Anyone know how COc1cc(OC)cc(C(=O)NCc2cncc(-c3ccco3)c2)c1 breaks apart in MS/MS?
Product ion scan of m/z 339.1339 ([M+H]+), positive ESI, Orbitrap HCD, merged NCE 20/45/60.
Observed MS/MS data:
122.0360 11 C7H6O2+
124.0517 5 C7H8O2+
130.0650 6 C9H8N+
155.0701 26
158.0600 20 C10H8NO+
165.0547 50 C9H9O3+
173.0711 5 C10H9N2O+
339.1337 100 C19H19N2O4+
